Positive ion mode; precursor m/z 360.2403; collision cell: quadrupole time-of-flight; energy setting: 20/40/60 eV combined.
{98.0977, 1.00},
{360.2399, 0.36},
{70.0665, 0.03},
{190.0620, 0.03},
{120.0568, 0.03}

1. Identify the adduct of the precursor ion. [M+H]+
2. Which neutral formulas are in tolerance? C17H34N3O3P (-2.1 ppm), C19H29N5O2 (+2.5 ppm), C13H31F2N5O4 (-3.9 ppm); 18 CHNOPSFCl formulas within 10 ppm
3. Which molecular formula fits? C19H29N5O2
4. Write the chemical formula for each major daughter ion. 190.0620 C9H8N3O2+; 98.0977 C6H12N+; 70.0665 C4H8N+
5. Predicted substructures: amide; tertiary amine; piperidine; pyrazole
6. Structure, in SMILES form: Cc1oc(-c2cnn(C)c2)nc1C(=O)N(CC(C)C)C1CCN(C)CC1
